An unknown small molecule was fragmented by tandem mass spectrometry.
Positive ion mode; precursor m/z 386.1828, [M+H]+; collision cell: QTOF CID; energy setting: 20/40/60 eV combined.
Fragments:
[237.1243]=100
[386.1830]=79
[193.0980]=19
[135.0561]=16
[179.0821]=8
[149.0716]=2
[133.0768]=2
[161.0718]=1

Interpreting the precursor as [M+H]+ gives M = 386.1828 - 1.0073, i.e. 385.1755 Da.
Searched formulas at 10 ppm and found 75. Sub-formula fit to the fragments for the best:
C19H23N5O4 +1.3 ppm, 100%
C16H24FN5O5 -1.6 ppm, 100%
C17H28N3O5P -2.9 ppm, 100%
C18H28ClN3O4 -3.4 ppm, 100%
Result: C19H23N5O4 (+1.3 ppm, RDBE 11). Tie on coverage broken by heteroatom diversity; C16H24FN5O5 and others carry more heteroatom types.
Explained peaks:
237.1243 C12H17N2O3+, loss of C7H7N3O
193.0980 C10H13N2O2+, loss of C9H11N3O2
179.0821 C9H11N2O2+, loss of C10H13N3O2
135.0561 C7H7N2O+, loss of C12H17N3O3
Putative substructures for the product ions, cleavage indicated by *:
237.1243 *C(=O)c1nn(CCOC)c2c1CC(C)OC2C
179.0821 *C(=O)c1nn(*)c2c1CC(C)OC2C
135.0561 *CC(=O)Nc1cnccc1*
Formula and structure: C19H23N5O4; COCCn1nc(C(=O)N2CC(=O)Nc3cnccc32)c2c1C(C)OC(C)C2
Some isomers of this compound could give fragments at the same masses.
